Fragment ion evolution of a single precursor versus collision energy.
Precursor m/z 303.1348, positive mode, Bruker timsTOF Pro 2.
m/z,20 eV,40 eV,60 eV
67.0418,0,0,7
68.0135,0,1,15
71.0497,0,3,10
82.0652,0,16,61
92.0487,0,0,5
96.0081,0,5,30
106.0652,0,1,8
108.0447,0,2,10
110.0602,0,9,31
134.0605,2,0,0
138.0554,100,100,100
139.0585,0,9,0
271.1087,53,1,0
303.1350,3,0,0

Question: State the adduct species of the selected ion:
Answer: [M+H]+
Question: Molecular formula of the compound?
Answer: C16H18N2O4
Question: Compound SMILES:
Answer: COC(=O)c1cc(NC(=O)c2ncoc2C(C)C)ccc1C
